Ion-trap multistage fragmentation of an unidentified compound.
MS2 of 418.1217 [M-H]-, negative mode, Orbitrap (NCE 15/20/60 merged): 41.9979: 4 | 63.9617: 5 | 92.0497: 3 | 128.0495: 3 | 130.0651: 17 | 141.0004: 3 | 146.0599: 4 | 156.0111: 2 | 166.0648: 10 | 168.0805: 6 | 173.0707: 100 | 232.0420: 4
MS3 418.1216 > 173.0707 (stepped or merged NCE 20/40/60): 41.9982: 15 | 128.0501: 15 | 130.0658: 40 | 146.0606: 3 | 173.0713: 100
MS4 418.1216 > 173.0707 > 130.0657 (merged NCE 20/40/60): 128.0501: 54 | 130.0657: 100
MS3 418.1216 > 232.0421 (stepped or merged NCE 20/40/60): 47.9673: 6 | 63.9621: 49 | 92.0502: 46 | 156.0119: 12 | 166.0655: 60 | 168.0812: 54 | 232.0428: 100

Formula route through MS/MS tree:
C23H20N3O3S- -(C13H11NO2S)-> C10H9N2O- -(CHNO)-> C9H8N-
C23H20N3O3S- -(C11H10N2O)-> C12H10NO2S-
Deduce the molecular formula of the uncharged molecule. C23H21N3O3S
Give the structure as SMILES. O=C(Cc1c[nH]c2ccccc12)NCC(c1cccnc1)S(=O)(=O)c1ccccc1
